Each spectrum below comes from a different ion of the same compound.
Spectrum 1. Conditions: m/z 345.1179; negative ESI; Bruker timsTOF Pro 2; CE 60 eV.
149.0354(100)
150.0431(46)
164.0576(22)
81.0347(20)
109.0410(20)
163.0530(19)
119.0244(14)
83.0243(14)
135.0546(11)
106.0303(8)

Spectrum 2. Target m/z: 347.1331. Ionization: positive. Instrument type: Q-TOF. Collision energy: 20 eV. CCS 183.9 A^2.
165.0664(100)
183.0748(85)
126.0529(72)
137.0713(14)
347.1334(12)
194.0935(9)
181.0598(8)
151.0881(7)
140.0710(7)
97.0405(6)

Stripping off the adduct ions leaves 346.1252 from 345.1179 as [M-H]-, 346.1258 from 347.1331 as [M+H]+.
Top-ranked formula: C14H17F3N4O3
Main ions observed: from the [M+H]+ precursor, 183.0748 C6H10F3N2O+; 165.0664 C8H9N2O2+; 137.0713 C7H9N2O+; 126.0529 C4H7F3N+
Annotation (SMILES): Cc1noc(C2CC2)c1NC(=O)N1CC(=O)N(CCC(F)(F)F)C1
